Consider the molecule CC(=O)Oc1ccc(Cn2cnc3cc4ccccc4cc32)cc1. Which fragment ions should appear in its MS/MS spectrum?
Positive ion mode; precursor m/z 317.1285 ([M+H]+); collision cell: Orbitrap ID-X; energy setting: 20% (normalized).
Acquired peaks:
strong (>30%): 149.0593 [C9H9O2+] 317.1283 [C20H17N2O2+]
medium (5-30%): 237.0799
weak (<5%): 168.0680 [C11H8N2+]
